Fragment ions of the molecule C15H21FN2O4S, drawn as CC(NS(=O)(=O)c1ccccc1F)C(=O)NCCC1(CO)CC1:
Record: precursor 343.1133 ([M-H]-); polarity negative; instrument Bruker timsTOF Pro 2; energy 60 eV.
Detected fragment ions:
peak M/Z int
1 63.962 5
2 64.970 2
3 75.024 27
4 77.039 4
5 77.042 3
6 77.966 95
7 90.035 11
8 92.051 25
9 93.034 5
10 95.030 100
11 106.029 5
12 110.041 48
13 116.050 19
14 117.045 2
15 118.065 2
16 141.001 6
17 153.997 70
18 158.990 2
19 174.003 66
20 180.012 9
CCS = 176.2
